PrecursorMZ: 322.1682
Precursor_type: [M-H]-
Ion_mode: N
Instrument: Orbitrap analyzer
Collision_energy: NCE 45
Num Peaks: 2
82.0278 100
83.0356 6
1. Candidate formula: C18H21N5O
2. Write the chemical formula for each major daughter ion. 82.0278 C2H2N4-
3. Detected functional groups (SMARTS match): aniline nitrogen; benzene ring
4. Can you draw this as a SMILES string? CCOc1ccc(CNc2ccc(CNc3ncn[nH]3)cc2)cc1
